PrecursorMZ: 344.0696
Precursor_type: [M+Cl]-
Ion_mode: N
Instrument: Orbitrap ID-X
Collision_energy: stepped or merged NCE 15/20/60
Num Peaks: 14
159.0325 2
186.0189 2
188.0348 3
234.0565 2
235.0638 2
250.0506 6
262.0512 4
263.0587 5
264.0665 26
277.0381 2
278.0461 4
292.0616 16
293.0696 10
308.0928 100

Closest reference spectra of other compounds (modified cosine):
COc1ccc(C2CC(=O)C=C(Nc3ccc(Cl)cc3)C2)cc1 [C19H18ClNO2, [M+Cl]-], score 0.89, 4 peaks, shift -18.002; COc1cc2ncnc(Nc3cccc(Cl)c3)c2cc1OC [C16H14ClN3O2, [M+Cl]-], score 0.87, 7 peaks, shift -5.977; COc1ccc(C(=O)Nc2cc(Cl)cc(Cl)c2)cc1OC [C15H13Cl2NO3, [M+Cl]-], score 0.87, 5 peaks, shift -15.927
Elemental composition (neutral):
C18H15NO4
State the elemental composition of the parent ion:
C18H15ClNO4-
Fragment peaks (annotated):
308.0928 C18H14NO4-; 292.0616 C17H10NO4-; 264.0665 C16H10NO3-
Which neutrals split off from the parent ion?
ClH (hydrogen chloride) to 308.0928
Hydrogen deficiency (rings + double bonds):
12
Give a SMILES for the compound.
COc1cc(OC)c2c(=O)c(C(=O)c3ccccc3)c[nH]c2c1
